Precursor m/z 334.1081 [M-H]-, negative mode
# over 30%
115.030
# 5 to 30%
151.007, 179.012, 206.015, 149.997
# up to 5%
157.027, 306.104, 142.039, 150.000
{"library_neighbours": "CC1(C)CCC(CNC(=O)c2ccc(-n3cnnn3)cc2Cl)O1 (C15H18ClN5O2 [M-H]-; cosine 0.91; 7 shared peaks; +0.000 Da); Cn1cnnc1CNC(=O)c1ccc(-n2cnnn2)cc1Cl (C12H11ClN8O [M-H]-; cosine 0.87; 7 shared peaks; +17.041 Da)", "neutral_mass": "335.1149", "candidate_formulas": "C15H18ClN5O2 (+1.4 ppm), C12H21F4NO3S (-7.3 ppm), C9H23Cl2N5O4 (+8.0 ppm); 68 CHNOPSFCl formulas within 10 ppm", "formula": "C15H18ClN5O2", "fragments": "179.012 C7H4ClN4-", "smiles": "CC1(C)OCCC1CNC(=O)c1ccc(-n2cnnn2)cc1Cl", "instrument": "Bruker timsTOF Pro 2", "collision_energy": "40 eV", "ccs": "182.3"}
